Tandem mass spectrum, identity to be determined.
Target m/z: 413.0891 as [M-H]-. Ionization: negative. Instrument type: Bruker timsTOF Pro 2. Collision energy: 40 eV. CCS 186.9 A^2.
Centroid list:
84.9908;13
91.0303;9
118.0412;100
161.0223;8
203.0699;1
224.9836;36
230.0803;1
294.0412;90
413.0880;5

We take [M-H]-, so the intact neutral weighs 413.0891 + 1.0073 = 414.0964 Da.
Candidate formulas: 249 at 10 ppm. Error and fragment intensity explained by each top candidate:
C14H15F5N4O5 +0.3 ppm, 100%
C16H19ClF4N2O4 -1.4 ppm, 100%
C10H14F4N10O2S +1.4 ppm, 100%
C17H17F3N4O3S -2.3 ppm, 100%
Fragment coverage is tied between C17H17F3N4O3S and C14H15F5N4O5; the assignment is C17H17F3N4O3S (-2.3 ppm, RDBE 10).
Main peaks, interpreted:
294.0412 C11H11F3NO3S-, loss of C6H5N3
224.9836 C7H4F3O3S-, loss of C10H12N4
161.0223 C7H4F3O-, loss of C10H12N4O2S
118.0412 C6H4N3-, loss of C11H12F3NO3S
84.9908 CF3O-, loss of C16H16N4O2S
Spectrum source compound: CCCC(NS(=O)(=O)c1ccc(OC(F)(F)F)cc1)c1nnc2ccccn12, C17H17F3N4O3S.
